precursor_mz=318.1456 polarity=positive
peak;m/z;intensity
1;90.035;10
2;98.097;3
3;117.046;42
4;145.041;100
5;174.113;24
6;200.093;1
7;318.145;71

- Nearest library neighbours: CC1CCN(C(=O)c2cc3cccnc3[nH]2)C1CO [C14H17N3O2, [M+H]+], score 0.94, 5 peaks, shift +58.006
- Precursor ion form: [M+H]+
- Which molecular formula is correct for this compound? C16H19N3O4
- Can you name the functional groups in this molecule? carboxylic acid, amide, pyridine, piperidine
- Inferred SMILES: O=C(O)COCC1CCN(C(=O)c2cc3cccnc3[nH]2)CC1
- Instrument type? Bruker timsTOF Pro 2
- Energy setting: 20/40/60 eV combined
- Collision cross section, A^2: 170.7
